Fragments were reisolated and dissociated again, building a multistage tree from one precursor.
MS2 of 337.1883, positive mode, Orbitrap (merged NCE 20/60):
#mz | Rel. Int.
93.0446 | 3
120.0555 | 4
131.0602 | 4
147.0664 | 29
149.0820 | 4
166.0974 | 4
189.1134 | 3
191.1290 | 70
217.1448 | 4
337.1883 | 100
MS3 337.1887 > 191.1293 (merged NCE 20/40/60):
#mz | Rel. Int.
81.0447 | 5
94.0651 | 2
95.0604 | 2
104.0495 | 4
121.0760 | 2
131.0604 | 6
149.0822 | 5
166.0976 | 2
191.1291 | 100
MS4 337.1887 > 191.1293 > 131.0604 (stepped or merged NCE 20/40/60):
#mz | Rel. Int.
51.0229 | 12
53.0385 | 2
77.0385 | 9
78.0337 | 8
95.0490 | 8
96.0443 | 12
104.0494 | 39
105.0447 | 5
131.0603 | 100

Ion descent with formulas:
C17H21N8+ -(C7H6N4)-> C10H15N4+ -(C2H8N2)-> C8H7N2+
Which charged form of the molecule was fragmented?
[M+H]+
What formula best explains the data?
C17H20N8
Resolved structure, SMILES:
N#Cc1nccnc1N1CCN(c2nccc(N3CCCC3)n2)CC1
